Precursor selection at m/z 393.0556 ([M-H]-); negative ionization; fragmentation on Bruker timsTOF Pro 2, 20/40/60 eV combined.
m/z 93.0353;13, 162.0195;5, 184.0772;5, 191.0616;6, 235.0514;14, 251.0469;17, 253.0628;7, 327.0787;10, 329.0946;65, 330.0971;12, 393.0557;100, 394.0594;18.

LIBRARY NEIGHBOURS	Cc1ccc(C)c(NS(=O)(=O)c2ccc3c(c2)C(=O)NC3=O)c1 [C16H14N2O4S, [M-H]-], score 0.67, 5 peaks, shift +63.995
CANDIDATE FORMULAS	C20H14N2O5S (+1.4 ppm), C17H12F6O4 (-2.8 ppm), C10H15FN8O4S2 (-3.3 ppm), C23H16F2S2 (-8.3 ppm); 222 CHNOPSFCl formulas within 10 ppm
FORMULA	C20H14N2O5S
SMILES	O=C1NC(=O)c2cc(S(=O)(=O)Nc3cccc(Oc4ccccc4)c3)ccc21
